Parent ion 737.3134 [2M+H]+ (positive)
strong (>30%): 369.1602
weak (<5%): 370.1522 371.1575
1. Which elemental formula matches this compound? C16H24N4O4S
2. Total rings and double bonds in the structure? 7
3. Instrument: Bruker timsTOF Pro 2
4. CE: 20 eV
5. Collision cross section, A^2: 257.0
